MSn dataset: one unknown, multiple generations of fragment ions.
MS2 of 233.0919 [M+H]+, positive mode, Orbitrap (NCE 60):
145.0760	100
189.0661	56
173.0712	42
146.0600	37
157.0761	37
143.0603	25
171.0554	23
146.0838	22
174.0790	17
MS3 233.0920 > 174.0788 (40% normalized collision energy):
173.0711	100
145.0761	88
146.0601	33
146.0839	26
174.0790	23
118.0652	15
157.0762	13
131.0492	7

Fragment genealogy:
C12H13N2O3+ -(C2H3O2)-> C10H10N2O+
1. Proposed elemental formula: C12H12N2O3
2. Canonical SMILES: COc1ccccc1-n1ncc(C(=O)O)c1C
3. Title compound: 1-(2-methoxyphenyl)-5-methyl-1H-pyrazole-4-carboxylic acid
